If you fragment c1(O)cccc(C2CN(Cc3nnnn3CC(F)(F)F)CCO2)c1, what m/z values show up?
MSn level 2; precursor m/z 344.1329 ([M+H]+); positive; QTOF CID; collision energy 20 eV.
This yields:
BIG PEAKS, above 30% of base peak: 67.0148, 192.1035. MID-SIZE PEAKS, 5-30%: 163.0462, 235.0040.
CCS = 195.6
